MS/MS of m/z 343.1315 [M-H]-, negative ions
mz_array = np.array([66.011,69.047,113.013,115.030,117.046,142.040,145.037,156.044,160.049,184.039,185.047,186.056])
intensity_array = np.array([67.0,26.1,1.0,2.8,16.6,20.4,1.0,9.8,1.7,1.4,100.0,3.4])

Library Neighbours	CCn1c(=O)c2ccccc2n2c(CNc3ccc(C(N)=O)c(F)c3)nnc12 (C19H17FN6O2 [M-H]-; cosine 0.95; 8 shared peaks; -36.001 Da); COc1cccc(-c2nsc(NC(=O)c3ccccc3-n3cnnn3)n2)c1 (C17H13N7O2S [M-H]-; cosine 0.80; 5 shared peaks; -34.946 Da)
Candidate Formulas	C11H18ClFN10 (-0.2 ppm), C19H16N6O (+0.6 ppm), C11H20N8O3S (+2.5 ppm), C13H26F2N2O2S2 (-4.6 ppm); 69 CHNOPSFCl formulas within 10 ppm
Formula	C19H16N6O
Fragments	186.056 C9H6N4O-; 185.047 C9H5N4O-; 117.046 C7H5N2-
Smiles	CCn1c(=O)c2ccccc2n2c(CNc3ccc(C#N)cc3)nnc12
Instrument	Bruker timsTOF Pro 2
Collision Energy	60 eV
Ccs	183.7
